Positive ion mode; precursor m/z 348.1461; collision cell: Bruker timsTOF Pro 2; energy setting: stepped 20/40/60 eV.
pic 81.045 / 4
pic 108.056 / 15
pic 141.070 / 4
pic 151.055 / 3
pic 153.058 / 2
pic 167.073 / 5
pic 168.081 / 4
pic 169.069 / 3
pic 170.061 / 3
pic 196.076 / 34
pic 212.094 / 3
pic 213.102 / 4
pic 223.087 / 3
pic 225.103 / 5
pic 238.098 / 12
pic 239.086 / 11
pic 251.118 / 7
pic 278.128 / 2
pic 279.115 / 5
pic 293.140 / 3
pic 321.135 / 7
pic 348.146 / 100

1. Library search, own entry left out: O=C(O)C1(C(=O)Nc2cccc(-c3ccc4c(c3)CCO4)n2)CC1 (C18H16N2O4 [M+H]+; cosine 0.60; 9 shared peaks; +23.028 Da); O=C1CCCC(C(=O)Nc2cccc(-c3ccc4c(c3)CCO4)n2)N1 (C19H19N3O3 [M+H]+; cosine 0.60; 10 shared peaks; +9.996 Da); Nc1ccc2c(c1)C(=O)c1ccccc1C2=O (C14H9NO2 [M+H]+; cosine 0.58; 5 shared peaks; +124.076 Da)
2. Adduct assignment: [M+H]+
3. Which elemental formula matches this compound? C19H17N5O2
4. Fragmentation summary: 279.115 C17H15N2O2+, 251.118 C16H15N2O+, 225.103 C14H13N2O+, 213.102 C13H13N2O+, 196.076 C13H10NO+, 168.081 C12H10N+, 167.073 C12H9N+, 108.056 C5H6N3+
5. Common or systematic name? N-[6-(2,3-dihydro-1-benzofuran-5-yl)pyridin-2-yl]-1-(1H-1,2,4-triazol-1-yl)cyclopropane-1-carboxamide
6. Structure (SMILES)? O=C(Nc1cccc(-c2ccc3c(c2)CCO3)n1)C1(n2cncn2)CC1
